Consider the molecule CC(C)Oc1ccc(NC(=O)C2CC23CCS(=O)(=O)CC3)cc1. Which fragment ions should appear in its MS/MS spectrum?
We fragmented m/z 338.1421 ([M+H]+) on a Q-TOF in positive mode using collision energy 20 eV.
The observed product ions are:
- 338.143(100)
- 159.048(54)
- 187.043(44)
- 93.071(41)
- 152.108(34)
- 296.096(34)
- 110.061(5)
- 320.132(5)
- 91.055(3)
CCS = 186.4
